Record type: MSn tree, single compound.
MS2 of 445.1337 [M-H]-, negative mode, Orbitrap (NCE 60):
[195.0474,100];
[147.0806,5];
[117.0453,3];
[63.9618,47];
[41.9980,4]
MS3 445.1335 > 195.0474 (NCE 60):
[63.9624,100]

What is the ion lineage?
C24H21N4O3S- -(C16H12NO2)-> C8H9N3OS-
{"formula": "C24H22N4O3S", "smiles": "O=S(=O)(Nc1ccccc1Cc1nc(-c2cccnc2)no1)c1ccc2c(c1)CCCC2"}
